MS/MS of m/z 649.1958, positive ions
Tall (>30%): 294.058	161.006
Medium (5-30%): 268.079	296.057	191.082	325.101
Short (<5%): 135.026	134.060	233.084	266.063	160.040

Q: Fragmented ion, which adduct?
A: [2M+H]+
Q: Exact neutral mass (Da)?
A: 324.0932
Q: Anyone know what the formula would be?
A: C18H16N2O2S
Q: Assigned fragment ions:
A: 325.101 C18H17N2O2S+, 294.058 C17H12NO2S+, 268.079 C16H14NOS+, 191.082 C10H11N2O2+, 161.006 C9H5OS+
Q: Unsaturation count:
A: 12
Q: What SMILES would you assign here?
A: CNC(=O)c1ccc(C)c(NC(=O)c2csc3ccccc23)c1
Q: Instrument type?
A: Bruker timsTOF Pro 2
Q: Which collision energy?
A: 60 eV
Q: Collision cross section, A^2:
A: 242.7
